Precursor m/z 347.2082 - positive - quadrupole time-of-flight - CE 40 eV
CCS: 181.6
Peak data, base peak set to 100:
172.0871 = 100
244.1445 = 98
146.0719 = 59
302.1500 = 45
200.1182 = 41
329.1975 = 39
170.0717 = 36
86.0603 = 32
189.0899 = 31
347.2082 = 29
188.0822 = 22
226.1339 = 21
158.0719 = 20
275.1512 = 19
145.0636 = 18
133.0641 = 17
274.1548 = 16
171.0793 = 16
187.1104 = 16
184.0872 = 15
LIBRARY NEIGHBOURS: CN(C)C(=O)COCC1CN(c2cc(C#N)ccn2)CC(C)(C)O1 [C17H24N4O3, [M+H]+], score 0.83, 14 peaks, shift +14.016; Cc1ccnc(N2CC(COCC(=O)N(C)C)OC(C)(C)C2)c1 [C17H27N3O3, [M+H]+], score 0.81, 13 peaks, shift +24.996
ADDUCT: [M+H]+
CANDIDATE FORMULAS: C18H26N4O3 (+1.3 ppm), C15H27FN4O4 (-2.1 ppm), C16H31N2O4P (-3.5 ppm), C18H31FO3S (+9.0 ppm), C13H24F2N8O (-9.2 ppm); 28 CHNOPSFCl formulas within 10 ppm
FORMULA: C18H26N4O3
SMILES: c12ccccc1[nH]c(N1CC(COCC(=O)N(C)C)OC(C)(C)C1)n2
